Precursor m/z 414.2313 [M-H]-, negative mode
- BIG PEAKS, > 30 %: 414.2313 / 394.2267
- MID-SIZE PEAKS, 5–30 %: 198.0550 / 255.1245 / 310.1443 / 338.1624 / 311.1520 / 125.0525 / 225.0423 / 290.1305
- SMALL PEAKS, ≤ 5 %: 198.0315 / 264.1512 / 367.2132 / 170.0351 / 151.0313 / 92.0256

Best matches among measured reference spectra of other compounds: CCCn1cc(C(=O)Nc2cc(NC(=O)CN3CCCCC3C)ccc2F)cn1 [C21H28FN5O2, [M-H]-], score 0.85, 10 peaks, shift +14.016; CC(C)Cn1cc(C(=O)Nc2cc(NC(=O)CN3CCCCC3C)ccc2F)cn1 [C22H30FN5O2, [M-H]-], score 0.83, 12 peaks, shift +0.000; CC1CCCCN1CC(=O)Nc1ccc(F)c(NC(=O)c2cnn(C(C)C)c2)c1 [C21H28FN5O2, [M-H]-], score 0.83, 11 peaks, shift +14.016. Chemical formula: C22H30FN5O2. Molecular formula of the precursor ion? C22H29FN5O2-. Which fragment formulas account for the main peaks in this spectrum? 394.2267 C22H28N5O2-, 338.1624 C18H20N5O2-, 311.1520 C17H19N4O2-, 255.1245 C14H15N4O-, 125.0525 C6H6FN2-. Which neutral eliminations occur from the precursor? FH (hydrogen fluoride) to 394.2267. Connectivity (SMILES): CC(C)(C)n1cc(C(=O)Nc2cc(NC(=O)CN3CCCCC3C)ccc2F)cn1. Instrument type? Bruker timsTOF Pro 2. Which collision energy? 20/40/60 eV combined. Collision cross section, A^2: 200.6.
